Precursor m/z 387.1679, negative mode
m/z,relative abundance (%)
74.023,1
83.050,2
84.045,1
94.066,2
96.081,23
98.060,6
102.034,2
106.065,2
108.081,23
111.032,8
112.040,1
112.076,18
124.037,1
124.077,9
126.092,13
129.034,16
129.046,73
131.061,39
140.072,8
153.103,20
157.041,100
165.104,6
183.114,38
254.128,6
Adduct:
[M+HCOO]-
Formula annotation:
C18H22N4O3
Give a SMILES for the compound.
CNC(=O)C12CCOCC1CN(C(=O)Cc1ccc3cn[nH]c3c1)C2
Instrument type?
Bruker timsTOF Pro 2
Energy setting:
60 eV
CCS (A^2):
196.6
